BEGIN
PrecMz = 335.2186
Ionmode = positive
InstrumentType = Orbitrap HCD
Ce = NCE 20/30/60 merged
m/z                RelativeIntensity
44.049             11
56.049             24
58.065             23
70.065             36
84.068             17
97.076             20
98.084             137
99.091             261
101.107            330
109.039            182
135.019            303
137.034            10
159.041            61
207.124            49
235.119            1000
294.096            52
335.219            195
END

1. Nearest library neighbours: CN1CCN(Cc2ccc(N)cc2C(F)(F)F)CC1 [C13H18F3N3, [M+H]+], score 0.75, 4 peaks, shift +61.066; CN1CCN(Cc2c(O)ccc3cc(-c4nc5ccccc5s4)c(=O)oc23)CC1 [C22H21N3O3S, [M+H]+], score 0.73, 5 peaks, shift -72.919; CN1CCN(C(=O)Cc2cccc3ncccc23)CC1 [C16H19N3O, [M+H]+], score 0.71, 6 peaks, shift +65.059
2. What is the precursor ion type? [M+H]+
3. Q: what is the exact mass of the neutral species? 334.2117
4. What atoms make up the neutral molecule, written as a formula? C16H26N6O2
5. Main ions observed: 235.119 C11H15N4O2+; 207.124 C10H15N4O+; 135.019 C6H3N2O2+; 109.039 C5H5N2O+; 101.107 C5H13N2+; 99.091 C5H11N2+; 98.084 C5H10N2+; 70.065 C4H8N+
6. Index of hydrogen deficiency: 7
7. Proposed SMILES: CN1CCN(C(=O)Cc2[nH]ncc2C(=O)N2CCN(C)CC2)CC1
8. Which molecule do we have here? 1-(4-methylpiperazin-1-yl)-2-[4-(4-methylpiperazine-1-carbonyl)-1H-pyrazol-5-yl]ethan-1-one
